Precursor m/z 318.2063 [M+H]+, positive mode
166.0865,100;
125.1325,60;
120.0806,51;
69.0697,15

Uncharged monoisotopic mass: 317.1991. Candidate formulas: C19H27NO3 (-0.2 ppm), C17H29F2NS (+0.5 ppm), C9H25F2N7O3 (+1.0 ppm), C12H27N7OS (-2.4 ppm); 9 CHNOPSFCl formulas within 5 ppm. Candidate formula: C19H27NO3. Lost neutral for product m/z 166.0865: C10H16O. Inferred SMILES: CC(C)C1CCC(C(=O)NC(Cc2ccccc2)C(=O)O)CC1. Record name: nateglinide. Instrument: Orbitrap ID-X. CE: NCE 15.
